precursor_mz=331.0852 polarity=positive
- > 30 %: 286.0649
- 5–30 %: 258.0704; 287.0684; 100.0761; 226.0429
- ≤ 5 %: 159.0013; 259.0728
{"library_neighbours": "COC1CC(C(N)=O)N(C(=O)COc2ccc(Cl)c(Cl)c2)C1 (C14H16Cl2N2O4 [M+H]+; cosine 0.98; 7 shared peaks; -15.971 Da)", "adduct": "[M+H]+", "neutral_mass": "330.0783", "candidate_formulas": "C12H18ClF3N2OS (-0.4 ppm), C14H16ClFN2O4 (-1.0 ppm), C11H16ClN6O2P (+5.6 ppm), C11H10N10OS (+5.9 ppm), C12H12F6N2O2 (-7.2 ppm); 86 CHNOPSFCl formulas within 10 ppm", "formula": "C14H16ClFN2O4", "fragments": "286.0649 C13H14ClFNO3+, 258.0704 C12H14ClFNO2+, 226.0429 C11H10ClFNO+, 159.0013 C7H5ClFO+, 100.0761 C5H10NO+", "smiles": "COC1CC(C(N)=O)N(C(=O)COc2ccc(F)c(Cl)c2)C1", "name": "(2S,4S)-1-[2-(3-chloro-4-fluorophenoxy)acetyl]-4-methoxypyrrolidine-2-carboxamide", "instrument": "Bruker timsTOF Pro 2", "collision_energy": "20 eV", "ccs": "237.5"}
